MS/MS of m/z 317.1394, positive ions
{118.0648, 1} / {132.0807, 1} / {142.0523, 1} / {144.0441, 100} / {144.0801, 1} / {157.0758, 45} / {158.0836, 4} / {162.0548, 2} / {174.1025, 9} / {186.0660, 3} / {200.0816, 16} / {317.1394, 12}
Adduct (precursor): [M+H]+. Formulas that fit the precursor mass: C15H21FO6 (-0.3 ppm), C19H16N4O (-0.9 ppm), C11H20N6O3S (+1.2 ppm), C14H16F4N4 (+3.2 ppm), C18H20O5 (+3.3 ppm); 25 CHNOPSFCl formulas within 5 ppm. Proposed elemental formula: C19H16N4O. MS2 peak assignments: 200.0816 C11H10N3O+, 186.0660 C10H8N3O+, 174.1025 C10H12N3+, 158.0836 C10H10N2+, 157.0758 C10H9N2+, 144.0441 C9H6NO+. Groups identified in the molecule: amide, benzene ring, indole. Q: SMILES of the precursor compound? Cn1cc(C=NNC(=O)c2cccc3cc[nH]c23)c2ccccc21. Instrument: Orbitrap ID-X. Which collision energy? 30% (normalized).
